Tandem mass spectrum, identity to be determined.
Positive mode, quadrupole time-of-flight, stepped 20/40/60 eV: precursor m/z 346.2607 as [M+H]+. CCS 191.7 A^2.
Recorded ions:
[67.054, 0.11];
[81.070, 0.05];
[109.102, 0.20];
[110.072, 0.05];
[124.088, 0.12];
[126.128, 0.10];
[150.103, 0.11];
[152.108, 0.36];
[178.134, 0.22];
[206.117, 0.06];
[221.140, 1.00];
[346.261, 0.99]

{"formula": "C19H31N5O", "name": "(3aR,7aR)-N-[1-(1,3-dimethyl-1H-pyrazol-5-yl)piperidin-3-yl]-octahydro-1H-indole-1-carboxamide", "smiles": "Cc1cc(N2CCCC(NC(=O)N3CCC4CCCCC43)C2)n(C)n1"}
